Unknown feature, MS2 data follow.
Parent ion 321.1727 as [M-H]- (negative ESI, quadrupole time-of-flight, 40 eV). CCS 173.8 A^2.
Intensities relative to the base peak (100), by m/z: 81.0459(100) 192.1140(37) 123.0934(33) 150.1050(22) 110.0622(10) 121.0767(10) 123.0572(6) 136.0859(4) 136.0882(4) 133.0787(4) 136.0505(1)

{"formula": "C19H22N4O", "smiles": "Cn1cc(C2CCCN2C(=O)CCc2c[nH]c3ccccc23)cn1"}
